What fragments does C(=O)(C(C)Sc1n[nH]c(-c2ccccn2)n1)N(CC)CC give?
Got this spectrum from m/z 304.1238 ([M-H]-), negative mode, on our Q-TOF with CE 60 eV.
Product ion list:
90.036 9
145.051 61
145.056 8
148.010 21
177.023 100
